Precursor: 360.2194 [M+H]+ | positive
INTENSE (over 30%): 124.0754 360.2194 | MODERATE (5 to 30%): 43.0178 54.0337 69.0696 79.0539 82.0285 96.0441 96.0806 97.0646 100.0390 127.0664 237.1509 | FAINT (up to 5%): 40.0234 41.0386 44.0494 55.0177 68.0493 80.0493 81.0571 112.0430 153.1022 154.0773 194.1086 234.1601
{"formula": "C19H26FN5O", "rdbe": "9", "groups": "tertiary amine; pyrrolidine; pyrimidine; aryl fluoride", "smiles": "C1C2CN(Cc3ncoc3C(C)C)CC2CN1c1ncnc(CC)c1F", "instrument": "Orbitrap ID-X, MSn scans merged into one pseudo-MS2", "collision_energy": "merged NCE 20/40/45/60"}
